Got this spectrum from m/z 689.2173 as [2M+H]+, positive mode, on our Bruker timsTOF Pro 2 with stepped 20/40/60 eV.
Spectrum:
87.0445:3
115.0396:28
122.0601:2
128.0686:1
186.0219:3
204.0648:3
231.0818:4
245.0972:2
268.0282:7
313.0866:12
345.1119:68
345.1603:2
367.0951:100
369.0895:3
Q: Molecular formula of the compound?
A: C14H20N2O6S
Q: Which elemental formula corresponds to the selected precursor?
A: C28H41N4O12S2+
Q: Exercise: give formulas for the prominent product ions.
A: 268.0282 C11H10NO5S+, 115.0396 C5H7O3+
Q: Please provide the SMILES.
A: COC(=O)CCC(=O)Nc1cc(S(=O)(=O)N(C)C)ccc1OC
